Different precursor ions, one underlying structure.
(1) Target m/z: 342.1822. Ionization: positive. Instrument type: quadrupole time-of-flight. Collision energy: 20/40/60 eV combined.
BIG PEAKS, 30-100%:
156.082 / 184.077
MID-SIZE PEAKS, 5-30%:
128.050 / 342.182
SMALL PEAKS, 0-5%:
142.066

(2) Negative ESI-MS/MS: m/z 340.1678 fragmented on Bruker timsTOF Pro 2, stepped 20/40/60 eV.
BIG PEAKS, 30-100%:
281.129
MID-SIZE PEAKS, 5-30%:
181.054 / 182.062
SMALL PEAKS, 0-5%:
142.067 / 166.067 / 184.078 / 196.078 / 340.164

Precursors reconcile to 341.1749 from 342.1822 as [M+H]+; 341.1751 from 340.1678 as [M-H]-.
{"formula": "C19H23N3O3", "fragments": "from the [M+H]+ precursor, 184.077 C12H10NO+, 156.082 C11H10N+, 142.066 C10H8N+, 128.050 C9H6N+", "smiles": "NC(=O)CC1(O)CCCN(C(=O)CCc2ccc3ccccc3n2)C1"}
